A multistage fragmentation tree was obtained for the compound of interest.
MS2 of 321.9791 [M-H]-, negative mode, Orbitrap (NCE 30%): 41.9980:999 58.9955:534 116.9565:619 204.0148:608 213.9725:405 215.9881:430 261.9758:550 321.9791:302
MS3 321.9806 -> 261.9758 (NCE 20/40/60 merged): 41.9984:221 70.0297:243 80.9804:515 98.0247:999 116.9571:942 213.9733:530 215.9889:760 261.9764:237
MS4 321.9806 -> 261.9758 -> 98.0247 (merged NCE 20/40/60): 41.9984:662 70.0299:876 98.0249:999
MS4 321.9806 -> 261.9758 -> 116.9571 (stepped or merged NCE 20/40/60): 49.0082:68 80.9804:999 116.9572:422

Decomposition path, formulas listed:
C11H13ClNO2S3- -(C2H4S)-> C9H9ClNO2S2- -(C5H5ClS2)-> C4H4NO2-
C11H13ClNO2S3- -(C2H4S)-> C9H9ClNO2S2- -(C5H7NO2S)-> C4H2ClS-
Formula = C11H14ClNO2S3
Smiles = O=C(NCC1(O)CSCCSC1)c1ccc(Cl)s1
